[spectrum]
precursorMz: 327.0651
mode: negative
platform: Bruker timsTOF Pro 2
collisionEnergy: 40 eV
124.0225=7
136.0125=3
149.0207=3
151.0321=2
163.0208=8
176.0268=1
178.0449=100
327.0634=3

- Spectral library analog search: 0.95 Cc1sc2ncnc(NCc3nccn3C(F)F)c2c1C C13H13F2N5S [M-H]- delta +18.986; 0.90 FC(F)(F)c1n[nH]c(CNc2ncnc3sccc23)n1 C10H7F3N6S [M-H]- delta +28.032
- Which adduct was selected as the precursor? [M-H]-
- Formula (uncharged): C12H11F3N6S
- Fragment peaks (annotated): 178.0449 C8H8N3S-
- Predicted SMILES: Cc1sc2ncnc(NCc3nc(C(F)(F)F)n[nH]3)c2c1C
